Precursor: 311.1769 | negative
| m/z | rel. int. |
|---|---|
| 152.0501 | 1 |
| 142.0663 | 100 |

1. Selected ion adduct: [M-H]-
2. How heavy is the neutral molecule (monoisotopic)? 312.1838
3. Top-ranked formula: C19H24N2O2
4. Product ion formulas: 142.0663 C10H8N-
5. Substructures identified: amide; benzene ring
6. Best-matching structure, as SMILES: CN(CC(=O)Nc1cccc2ccccc12)C(=O)CC(C)(C)C
7. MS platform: Bruker timsTOF Pro 2
8. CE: 60 eV
9. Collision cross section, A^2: 180.8
